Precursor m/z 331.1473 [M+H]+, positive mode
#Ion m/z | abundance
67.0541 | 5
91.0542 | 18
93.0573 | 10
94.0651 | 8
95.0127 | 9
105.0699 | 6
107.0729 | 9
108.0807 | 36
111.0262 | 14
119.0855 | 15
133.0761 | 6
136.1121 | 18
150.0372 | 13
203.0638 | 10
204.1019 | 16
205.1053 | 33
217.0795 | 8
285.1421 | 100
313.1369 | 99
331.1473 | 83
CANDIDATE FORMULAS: C18H22N2O2S (-0.5 ppm), C9H24FN6O2PS (-0.9 ppm), C14H25ClF2O4 (-2.8 ppm); 28 CHNOPSFCl formulas within 5 ppm
FORMULA: C18H22N2O2S
FRAGMENTS: 313.1369 C18H21N2OS+, 285.1421 C17H21N2S+, 150.0372 C8H8NS+, 108.0807 C7H10N+, 91.0542 C7H7+
CLASS: Aniline and substituted anilines
SMILES: c1cc(C)ccc1Nc1nc(C2(C)CC(CCC)C(=O)O2)cs1
INSTRUMENT: Orbitrap ID-X
COLLISION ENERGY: merged NCE 20/30/60
